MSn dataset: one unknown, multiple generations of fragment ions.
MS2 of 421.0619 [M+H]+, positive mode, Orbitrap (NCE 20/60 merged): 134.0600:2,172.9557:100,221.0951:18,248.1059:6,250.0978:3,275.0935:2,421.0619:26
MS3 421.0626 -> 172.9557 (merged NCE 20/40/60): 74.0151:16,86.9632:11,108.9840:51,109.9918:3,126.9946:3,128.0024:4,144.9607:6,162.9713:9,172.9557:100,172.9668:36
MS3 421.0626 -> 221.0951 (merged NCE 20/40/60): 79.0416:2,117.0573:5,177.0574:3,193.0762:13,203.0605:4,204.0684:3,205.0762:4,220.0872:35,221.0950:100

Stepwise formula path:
C22H15Cl2N4O+ -(C15H12N4)-> C7H3Cl2O+
- Give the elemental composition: C22H14Cl2N4O
- Predicted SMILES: O=C(Nc1ccc2[nH]nc(-c3ccc4[nH]ccc4c3)c2c1)c1c(Cl)cccc1Cl
- Putative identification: MD2-TLR4-IN-1
